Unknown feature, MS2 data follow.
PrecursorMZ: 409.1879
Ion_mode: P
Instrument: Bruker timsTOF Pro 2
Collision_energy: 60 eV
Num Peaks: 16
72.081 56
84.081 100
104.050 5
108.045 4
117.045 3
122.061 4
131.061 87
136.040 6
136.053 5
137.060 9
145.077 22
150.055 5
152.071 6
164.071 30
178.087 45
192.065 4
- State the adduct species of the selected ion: [M+H]+
- Elemental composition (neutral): C22H24N4O4
- Which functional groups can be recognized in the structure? amide; tertiary amine; nitrile; benzene ring
- Propose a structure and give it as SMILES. CCN(CC(=O)Nc1ccc2c(c1)OCCO2)C(C)C(=O)Nc1ccc(C#N)cc1
